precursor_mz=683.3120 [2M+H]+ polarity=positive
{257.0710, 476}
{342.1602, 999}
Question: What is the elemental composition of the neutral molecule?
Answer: C14H23N5O3S
Question: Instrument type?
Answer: Bruker timsTOF Pro 2
Question: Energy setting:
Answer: stepped 20/40/60 eV
Question: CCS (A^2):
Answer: 252.8
